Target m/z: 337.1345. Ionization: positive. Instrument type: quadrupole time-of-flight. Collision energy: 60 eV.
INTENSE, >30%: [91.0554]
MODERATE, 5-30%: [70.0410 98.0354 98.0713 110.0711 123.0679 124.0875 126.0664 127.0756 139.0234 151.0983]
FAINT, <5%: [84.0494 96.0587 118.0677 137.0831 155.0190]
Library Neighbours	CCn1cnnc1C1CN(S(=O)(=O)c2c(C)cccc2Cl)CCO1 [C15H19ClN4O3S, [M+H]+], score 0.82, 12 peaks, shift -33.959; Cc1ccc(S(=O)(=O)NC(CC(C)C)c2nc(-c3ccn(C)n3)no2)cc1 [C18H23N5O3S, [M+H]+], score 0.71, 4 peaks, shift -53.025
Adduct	[M+H]+
Formula	C15H20N4O3S
Fragments	151.0983 C7H11N4+, 123.0679 C5H7N4+, 91.0554 C7H7+
Smiles	CCn1cnnc1C1CN(S(=O)(=O)c2ccc(C)cc2)CCO1
